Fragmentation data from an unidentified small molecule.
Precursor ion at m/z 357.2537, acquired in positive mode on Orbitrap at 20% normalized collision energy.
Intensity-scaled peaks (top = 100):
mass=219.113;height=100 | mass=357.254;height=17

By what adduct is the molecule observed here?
[M]+
Annotated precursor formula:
C22H33N2O2+
Suggest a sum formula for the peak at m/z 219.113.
C12H15N2O2+
Single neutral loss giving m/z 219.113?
C10H18
Identify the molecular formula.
C22H33N2O2+
Any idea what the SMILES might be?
CCc1n(CC(=O)OC2CC(C)CCC2C(C)C)c2ccccc2[n+]1C
